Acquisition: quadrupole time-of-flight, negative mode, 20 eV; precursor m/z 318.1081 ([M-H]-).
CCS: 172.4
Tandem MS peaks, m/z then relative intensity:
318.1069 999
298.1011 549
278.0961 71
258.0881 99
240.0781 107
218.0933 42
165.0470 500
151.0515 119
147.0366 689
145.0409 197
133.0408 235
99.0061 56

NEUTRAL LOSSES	FH (hydrogen fluoride) to 298.1011
FORMULA	C13H16F3N3O3
SMILES	O=C(NCc1cccnc1OCC(F)(F)F)C1CC(O)CN1
